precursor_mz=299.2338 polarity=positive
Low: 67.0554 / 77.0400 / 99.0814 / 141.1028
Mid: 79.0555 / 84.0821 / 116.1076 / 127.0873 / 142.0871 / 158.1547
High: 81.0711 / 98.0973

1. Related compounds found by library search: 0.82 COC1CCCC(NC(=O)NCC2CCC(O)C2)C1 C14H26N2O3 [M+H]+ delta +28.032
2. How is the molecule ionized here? [M+H]+
3. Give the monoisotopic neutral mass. 298.2256
4. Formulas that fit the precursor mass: C16H30N2O3 (+3.0 ppm), C9H27FN8O2 (+8.1 ppm), C11H28F2N6O (-9.2 ppm); 5 CHNOPSFCl formulas within 10 ppm
5. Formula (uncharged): C16H30N2O3
6. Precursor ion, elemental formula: C16H31N2O3+
7. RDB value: 3
8. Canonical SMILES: COC1CCC(NC(=O)NC2CCC(OC(C)C)CC2)C1
9. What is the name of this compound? 3-(3-methoxycyclopentyl)-1-[4-(propan-2-yloxy)cyclohexyl]urea
10. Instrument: Bruker timsTOF Pro 2
11. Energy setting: 40 eV
12. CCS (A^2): 177.9
